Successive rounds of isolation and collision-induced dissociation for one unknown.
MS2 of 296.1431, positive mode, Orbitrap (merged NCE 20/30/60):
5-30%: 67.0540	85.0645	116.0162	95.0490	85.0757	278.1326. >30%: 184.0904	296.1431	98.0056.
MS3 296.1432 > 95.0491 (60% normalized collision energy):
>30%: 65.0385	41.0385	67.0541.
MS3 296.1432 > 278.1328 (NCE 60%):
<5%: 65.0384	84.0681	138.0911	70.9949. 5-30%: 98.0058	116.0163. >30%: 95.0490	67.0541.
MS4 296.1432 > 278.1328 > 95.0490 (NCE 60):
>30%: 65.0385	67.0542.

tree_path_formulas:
C14H22N3O2S+ -(C8H15N3OS)-> C6H7O+
C14H22N3O2S+ -(H2O)-> C14H20N3OS+ -(C8H13N3S)-> C6H7O+
Adduct: [M+H]+
Formula: C14H21N3O2S
Smiles: O=C(N1CCN(Cc2cscn2)CC1)C1(O)CCCC1
